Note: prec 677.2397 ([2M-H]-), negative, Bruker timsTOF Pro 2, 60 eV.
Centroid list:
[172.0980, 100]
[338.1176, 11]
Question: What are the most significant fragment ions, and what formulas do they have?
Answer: 172.0980 C8H14NO3-
Question: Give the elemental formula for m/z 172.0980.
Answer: C8H14NO3-
Question: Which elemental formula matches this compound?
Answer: C17H22ClNO4
Question: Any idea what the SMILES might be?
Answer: Cc1cccc(CC(=O)NCC(C(=O)O)C2CCOCC2)c1Cl
Question: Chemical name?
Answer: 3-[2-(2-chloro-3-methylphenyl)acetamido]-2-(oxan-4-yl)propanoic acid
